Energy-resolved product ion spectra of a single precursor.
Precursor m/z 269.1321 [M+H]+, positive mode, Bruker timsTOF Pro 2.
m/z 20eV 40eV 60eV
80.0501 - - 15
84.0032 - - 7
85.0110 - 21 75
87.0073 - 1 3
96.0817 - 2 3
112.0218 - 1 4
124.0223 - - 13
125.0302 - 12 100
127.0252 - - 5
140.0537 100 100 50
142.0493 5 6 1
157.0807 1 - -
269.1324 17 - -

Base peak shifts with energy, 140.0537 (C7H10NS+) first, then 125.0302 (C6H7NS+) at the top of the ramp.
Q: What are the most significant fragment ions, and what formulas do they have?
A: 140.0537 C7H10NS+, 125.0302 C6H7NS+, 124.0223 C6H6NS+, 80.0501 C5H6N+
Q: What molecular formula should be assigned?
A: C13H20N2O2S
Q: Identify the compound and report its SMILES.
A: C1CCC(O)(C(=O)NC(C)c2csc(CC)n2)C1
Q: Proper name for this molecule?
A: N-[1-(2-ethyl-1,3-thiazol-4-yl)ethyl]-1-hydroxycyclopentane-1-carboxamide
